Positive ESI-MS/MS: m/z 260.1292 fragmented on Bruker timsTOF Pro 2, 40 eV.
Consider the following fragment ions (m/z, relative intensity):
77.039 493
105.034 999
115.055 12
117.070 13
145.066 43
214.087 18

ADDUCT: [M+H]+
NEUTRAL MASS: 259.1208
FORMULA: C15H17NO3
SMILES: CCOC(=O)C12CC(CN1C(=O)c1ccccc1)C2
